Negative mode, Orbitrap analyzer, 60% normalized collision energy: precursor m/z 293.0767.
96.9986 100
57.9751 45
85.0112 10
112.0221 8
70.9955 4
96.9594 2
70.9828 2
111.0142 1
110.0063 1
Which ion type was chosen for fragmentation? [M-H]-. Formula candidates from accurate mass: C14H15FN2O2S (+0.5 ppm), C22H11F (-1.7 ppm), C11H16F2N2O3S (-3.4 ppm); 24 CHNOPSFCl formulas within 5 ppm. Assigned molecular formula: C14H15FN2O2S. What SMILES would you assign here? Cc1ncc(CN(C)C(C(=O)O)c2ccccc2F)s1.
